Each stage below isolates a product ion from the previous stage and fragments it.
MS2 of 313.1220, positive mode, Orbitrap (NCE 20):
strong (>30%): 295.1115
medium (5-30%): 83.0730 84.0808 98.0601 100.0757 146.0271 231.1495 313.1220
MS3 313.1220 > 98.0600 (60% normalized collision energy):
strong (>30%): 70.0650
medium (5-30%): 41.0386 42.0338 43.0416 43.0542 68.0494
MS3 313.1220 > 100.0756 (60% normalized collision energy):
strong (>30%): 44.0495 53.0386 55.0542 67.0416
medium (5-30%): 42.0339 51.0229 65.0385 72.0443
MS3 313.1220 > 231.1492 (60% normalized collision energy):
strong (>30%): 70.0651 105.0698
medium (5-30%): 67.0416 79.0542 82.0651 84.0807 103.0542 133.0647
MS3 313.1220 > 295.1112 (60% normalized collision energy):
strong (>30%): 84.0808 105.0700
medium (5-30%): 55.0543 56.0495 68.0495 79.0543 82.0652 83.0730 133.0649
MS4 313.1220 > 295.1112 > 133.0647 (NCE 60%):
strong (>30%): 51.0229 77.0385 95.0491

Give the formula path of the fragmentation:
C14H21N2O4S+ -(H2O)-> C14H19N2O3S+ -(C5H10N2O2S)-> C9H9O+
Which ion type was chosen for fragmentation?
[M+H]+
Formula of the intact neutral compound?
C14H20N2O4S
Annotation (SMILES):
O=C(O)c1cccc(CCNS(=O)(=O)N2CCCCC2)c1
